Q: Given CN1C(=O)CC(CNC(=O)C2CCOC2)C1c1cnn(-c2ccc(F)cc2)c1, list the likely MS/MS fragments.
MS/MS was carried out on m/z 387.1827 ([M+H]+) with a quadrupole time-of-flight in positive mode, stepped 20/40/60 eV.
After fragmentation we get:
387.184,12
272.120,100
260.120,35
258.104,5
241.077,24
229.078,9
225.123,6
215.099,20
213.083,36
201.082,24
200.075,10
199.068,9
198.071,7
186.070,9
185.062,4
175.068,8
174.071,4
122.040,4
111.048,4
110.060,36
Collision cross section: 193.2
